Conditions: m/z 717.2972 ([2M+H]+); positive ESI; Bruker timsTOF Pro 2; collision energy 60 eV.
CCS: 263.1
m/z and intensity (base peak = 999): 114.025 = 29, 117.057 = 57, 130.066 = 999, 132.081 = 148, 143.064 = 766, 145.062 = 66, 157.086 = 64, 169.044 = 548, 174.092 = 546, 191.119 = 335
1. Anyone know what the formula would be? C18H22N4O2S
2. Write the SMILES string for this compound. CCCc1cnc(NC(=O)NC(CO)Cc2c[nH]c3ccccc23)s1
